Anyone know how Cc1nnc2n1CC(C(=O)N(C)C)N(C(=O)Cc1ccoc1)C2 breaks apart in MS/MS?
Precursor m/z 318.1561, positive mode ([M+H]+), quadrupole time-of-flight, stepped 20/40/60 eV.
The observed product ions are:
mz: [72.0453, 81.0344, 96.0561, 110.0719, 137.0829, 150.0557, 165.0778, 176.0821, 178.0507, 210.1356, 223.1084, 245.1041, 273.0989, 318.1568]
height: [4, 12, 21, 3, 47, 3, 4, 4, 3, 10, 4, 7, 21, 100]
Collision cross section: 169.6
